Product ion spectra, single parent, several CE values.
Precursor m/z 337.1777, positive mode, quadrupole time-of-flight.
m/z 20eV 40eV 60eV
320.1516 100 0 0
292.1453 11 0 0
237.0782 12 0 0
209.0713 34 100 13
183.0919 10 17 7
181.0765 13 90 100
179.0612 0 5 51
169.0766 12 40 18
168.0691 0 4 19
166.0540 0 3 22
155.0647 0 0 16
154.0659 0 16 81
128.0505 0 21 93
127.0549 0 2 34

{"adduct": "[M+H]+", "formula": "C18H20N6O", "smiles": "Cc1c(C(=O)NCC(N)C2CC2)nnn1-c1cccc2ncccc12", "name": "N-(2-amino-2-cyclopropylethyl)-5-methyl-1-(quinolin-5-yl)-1H-1,2,3-triazole-4-carboxamide"}
